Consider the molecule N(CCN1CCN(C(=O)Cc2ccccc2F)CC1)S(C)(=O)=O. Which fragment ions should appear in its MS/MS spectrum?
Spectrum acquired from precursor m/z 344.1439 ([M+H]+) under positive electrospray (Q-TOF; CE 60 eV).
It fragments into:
m/z 165.070,3%;122.028,11% [C3H8NO2S+];113.108,8% [C6H13N2+];109.046,100% [C7H6F+];99.092,6% [C5H11N2+];87.092,4% [C4H11N2+];84.081,5% [C5H10N+];84.068,4% [C4H8N2+];83.030,11%
Collision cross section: 178.2
